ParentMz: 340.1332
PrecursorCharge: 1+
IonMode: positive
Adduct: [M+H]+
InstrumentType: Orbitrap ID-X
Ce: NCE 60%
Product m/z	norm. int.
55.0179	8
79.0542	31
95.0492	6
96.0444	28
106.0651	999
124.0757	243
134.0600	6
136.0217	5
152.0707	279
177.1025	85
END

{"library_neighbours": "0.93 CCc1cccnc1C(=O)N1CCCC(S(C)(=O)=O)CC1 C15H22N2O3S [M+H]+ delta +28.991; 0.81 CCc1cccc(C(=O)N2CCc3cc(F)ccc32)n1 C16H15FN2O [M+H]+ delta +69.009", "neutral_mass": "339.1253", "candidate_formulas": "C8H18F5N7S (-1.6 ppm), C15H21N3O4S (+1.9 ppm), C11H20F2N5O3P (-3.7 ppm), C9H22N7O3PS (+4.9 ppm); 30 CHNOPSFCl formulas within 5 ppm", "formula": "C15H21N3O4S", "precursor_ion": "C15H22N3O4S+", "rdbe": "7", "smiles": "CC(NC(=O)c1ncccc1CC)C(=O)N1CCS(=O)(=O)CC1"}
